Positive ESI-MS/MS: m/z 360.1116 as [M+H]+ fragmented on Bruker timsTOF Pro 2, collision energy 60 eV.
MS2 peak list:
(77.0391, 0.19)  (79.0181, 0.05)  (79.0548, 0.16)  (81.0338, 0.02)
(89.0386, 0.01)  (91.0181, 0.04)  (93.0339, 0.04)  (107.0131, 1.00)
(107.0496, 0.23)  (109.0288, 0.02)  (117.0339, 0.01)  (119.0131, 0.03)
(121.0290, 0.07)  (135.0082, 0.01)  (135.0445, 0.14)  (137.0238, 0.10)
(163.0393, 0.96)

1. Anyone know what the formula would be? C18H18ClN3O3
2. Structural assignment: O=C(c1cccc2c1OCCO2)N1CCN(c2ccc(Cl)cn2)CC1
